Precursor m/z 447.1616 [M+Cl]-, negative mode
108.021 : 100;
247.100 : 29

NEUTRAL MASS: 412.1918
FORMULA: C24H29ClN2O2
FRAGMENTS: 247.100 C14H16ClN2-
SMILES: c1[nH]c2ccc(Cl)cc2c1CC(C)(C)NCCOc1ccccc1OCC1CC1
INSTRUMENT: Orbitrap ID-X
COLLISION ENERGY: 60% (normalized)
